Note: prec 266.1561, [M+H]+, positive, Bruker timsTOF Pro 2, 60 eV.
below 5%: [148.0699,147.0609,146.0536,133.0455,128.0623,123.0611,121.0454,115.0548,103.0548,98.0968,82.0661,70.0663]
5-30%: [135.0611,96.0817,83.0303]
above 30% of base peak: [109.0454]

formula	C15H20FNO2
smiles	O=C(O)CCN1CCC(Cc2ccc(F)cc2)CC1
